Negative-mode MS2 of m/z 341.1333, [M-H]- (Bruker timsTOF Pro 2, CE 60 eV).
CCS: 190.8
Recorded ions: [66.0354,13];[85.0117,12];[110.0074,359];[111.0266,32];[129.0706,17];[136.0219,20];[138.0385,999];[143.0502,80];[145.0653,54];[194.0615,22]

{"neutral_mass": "342.1402", "precursor_ion": "C19H21N2O2S-", "fragments": "145.0653 C10H9O-, 143.0502 C10H7O-, 138.0385 C7H8NS-, 110.0074 C5H4NS-", "formula": "C19H22N2O2S", "rdbe": "10", "groups": "amide; alcohol; benzene ring; thiazole", "smiles": "O=C(NCc1nc2c(s1)CCCC2)C1(O)CCc2ccccc2C1"}
